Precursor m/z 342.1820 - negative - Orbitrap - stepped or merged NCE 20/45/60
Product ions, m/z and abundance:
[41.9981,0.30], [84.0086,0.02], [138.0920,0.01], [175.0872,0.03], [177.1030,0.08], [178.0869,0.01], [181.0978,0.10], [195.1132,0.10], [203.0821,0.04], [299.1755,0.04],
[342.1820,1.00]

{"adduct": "[M-H]-", "diagnostic_ions": "41.9981 = cyanate", "formula": "C19H25N3O3", "smiles": "Cc1ccc(CNC(=O)CN2C(=O)NC3(CCCCC3C)C2=O)cc1"}
